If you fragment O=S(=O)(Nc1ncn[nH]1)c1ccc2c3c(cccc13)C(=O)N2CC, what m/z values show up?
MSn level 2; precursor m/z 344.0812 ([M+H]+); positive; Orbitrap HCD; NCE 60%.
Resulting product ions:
|Product m/z|Relative (%)|label|
|:-:|:-:|:-:|
|212.071|100||
|181.052|99|C12H7NO+|
|184.039|86||
|196.076|60|C13H10NO+|
|214.086|40||
|213.042|14||
|182.060|11|C12H8NO+|
|200.071|5||
|156.044|4||
|157.052|3||
|129.057|3||
|197.047|3||
|168.081|2|C12H10N+|
|185.047|2||
|186.055|2||
